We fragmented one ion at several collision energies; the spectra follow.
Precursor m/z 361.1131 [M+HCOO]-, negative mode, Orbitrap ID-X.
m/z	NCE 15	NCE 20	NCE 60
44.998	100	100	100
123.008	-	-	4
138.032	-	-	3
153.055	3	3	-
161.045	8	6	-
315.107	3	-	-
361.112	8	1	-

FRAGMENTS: 44.998 CHO2-
FORMULA: C14H20O8
SMILES: COc1ccc(OC2OC(CO)C(O)C(O)C2O)cc1OC
NAME: 3,4-Dimethoxyphenyl beta-D-glucoside
